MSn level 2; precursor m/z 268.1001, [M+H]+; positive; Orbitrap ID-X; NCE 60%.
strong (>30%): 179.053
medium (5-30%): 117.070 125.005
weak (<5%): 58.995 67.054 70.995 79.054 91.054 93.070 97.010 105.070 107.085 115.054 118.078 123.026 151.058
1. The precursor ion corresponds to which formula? C13H18NO3S+
2. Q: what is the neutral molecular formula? C13H17NO3S
3. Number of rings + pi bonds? 6
4. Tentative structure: OC(=O)CCNC(=O)c1cc2c(s1)CCCCC2
